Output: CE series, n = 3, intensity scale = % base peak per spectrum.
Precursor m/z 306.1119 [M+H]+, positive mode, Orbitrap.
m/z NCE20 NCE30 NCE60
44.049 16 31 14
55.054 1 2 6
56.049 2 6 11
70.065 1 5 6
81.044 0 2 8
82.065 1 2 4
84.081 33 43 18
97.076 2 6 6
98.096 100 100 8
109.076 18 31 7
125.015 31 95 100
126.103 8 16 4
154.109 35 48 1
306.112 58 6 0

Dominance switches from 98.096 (C6H12N+) to 125.015 (C7H6Cl+) across the collision energy range.
1. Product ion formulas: 154.109 C6H12N5+; 125.015 C7H6Cl+; 98.096 C6H12N+; 84.081 C5H10N+; 56.049 C3H6N+; 44.049 C2H6N+
2. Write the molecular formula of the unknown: C14H16ClN5O
3. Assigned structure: O=C(Cc1cccc(Cl)c1)N1CCCC(c2nn[nH]n2)C1
